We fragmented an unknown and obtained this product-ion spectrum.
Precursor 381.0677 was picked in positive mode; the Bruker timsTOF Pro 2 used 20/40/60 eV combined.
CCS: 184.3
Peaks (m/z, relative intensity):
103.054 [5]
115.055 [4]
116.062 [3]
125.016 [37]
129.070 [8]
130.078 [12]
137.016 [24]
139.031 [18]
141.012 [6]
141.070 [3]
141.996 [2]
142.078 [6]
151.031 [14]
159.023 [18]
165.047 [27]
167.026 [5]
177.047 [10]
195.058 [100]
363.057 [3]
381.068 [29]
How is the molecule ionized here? [M+H]+
The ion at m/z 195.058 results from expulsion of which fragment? C6H6N2O3S
From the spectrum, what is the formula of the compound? C17H17ClN2O4S
Suggested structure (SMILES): C1CC(C(=O)NCc2nc(C(=O)O)cs2)(c2ccc(Cl)cc2)CCO1
